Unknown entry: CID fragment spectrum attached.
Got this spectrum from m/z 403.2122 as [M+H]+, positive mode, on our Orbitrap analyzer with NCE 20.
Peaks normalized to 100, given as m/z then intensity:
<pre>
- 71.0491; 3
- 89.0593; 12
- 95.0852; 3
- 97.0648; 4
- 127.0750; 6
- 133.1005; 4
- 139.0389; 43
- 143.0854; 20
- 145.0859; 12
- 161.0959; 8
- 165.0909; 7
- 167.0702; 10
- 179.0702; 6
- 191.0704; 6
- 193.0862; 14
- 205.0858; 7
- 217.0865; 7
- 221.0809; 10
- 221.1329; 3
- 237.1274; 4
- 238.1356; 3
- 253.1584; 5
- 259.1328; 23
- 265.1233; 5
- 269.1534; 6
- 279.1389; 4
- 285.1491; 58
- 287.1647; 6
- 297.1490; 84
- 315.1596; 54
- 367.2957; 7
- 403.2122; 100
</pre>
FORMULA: C23H30O6
NP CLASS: Polyketides / Linear polyketides / Linear polyenes
SMILES: COc1cc(C=CC=CC=CC(C)=CC2(C)OC(C)C(C)(O)C2O)oc(=O)c1C
MAIN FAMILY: Trichocomaceae
